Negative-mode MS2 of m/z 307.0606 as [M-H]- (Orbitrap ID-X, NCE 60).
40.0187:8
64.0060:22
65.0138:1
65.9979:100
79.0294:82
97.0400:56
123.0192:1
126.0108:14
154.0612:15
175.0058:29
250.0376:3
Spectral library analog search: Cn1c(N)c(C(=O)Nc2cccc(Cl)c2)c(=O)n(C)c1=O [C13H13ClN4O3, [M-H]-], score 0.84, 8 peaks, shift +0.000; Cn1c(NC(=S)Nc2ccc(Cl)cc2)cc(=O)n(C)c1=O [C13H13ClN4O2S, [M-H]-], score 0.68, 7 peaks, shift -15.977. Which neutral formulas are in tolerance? C13H13ClN4O3 (+0.8 ppm), C7H16F3N4O2PS (-1.6 ppm), C8H16ClF3N4OS (-2.2 ppm), C9H11F3N6OS (+3.8 ppm); 38 CHNOPSFCl formulas within 5 ppm. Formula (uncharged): C13H13ClN4O3. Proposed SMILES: Cn1c(NC(=O)Nc2cccc(Cl)c2)cc(=O)n(C)c1=O.
